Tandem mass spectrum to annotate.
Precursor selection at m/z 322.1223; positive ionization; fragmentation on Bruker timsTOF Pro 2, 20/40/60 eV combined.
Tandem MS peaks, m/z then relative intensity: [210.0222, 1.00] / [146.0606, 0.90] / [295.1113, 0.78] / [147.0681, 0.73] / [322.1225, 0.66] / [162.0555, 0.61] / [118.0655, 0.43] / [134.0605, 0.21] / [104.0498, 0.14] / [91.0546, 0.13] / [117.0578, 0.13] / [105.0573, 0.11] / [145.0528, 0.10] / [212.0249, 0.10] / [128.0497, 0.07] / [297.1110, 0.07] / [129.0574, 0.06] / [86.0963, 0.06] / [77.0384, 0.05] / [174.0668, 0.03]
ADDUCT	[M+H]+
FORMULA	C15H19N3O3S
GROUPS	lactam; nitrile; sulfonamide; benzene ring
SMILES	CC(C)(C)C(C#N)NS(=O)(=O)c1ccc2c(c1)CCC(=O)N2
